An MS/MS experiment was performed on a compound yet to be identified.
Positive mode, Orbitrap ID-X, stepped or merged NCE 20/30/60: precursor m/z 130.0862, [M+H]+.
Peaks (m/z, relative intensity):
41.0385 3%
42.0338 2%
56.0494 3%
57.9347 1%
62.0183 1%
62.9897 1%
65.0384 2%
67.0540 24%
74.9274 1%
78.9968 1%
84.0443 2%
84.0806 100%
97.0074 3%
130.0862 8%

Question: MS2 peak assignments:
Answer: 84.0806 C5H10N+; 67.0540 C5H7+
Question: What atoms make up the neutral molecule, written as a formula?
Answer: C6H11NO2
Question: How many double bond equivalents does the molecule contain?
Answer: 2
Question: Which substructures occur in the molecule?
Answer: carboxylic acid, primary amine
Question: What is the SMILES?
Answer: NC1(C(=O)O)CCCC1
Question: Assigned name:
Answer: cycloleucine
